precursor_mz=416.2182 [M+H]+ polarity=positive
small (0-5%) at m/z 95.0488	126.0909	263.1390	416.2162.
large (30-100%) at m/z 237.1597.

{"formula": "C22H29N3O5", "precursor_ion": "C22H30N3O5+", "smiles": "COC(=O)c1c(C)[nH]c(C(=O)N2CCC(CC(=O)NCc3ccc(C)o3)CC2)c1C", "instrument": "Orbitrap ID-X", "collision_energy": "15% (normalized)"}
